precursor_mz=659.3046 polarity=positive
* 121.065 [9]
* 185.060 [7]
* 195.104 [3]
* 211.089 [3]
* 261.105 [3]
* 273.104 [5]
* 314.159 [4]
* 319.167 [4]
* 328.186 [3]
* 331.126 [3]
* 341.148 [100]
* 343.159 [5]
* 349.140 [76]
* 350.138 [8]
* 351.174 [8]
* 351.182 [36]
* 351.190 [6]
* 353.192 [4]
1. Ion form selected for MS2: [2M+Na]+
2. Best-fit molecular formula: C17H22N2O4
3. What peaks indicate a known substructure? 121.065 = methoxybenzyl
4. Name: 4-(2-hydroxybut-3-enoyl)-1-[(4-methoxyphenyl)methyl]-1,4-diazepan-2-one
5. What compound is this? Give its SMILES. C=CC(O)C(=O)N1CCCN(Cc2ccc(OC)cc2)C(=O)C1
6. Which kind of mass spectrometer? Bruker timsTOF Pro 2
7. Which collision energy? 40 eV
8. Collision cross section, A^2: 246.7
